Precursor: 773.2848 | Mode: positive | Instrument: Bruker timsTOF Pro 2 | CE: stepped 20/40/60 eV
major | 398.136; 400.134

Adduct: [2M+Na]+
Formula: C18H22ClN5O2
